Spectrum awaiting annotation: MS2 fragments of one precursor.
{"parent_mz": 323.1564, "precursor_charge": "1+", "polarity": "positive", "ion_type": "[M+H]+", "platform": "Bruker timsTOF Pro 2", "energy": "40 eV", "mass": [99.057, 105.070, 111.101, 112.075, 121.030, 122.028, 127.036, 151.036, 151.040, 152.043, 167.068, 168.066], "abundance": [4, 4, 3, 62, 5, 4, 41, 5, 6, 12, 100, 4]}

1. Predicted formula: C17H20F2N2O2
2. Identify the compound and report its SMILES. CN1C(=O)CCCC1C(=O)NC1CCCc2c(F)cc(F)cc21
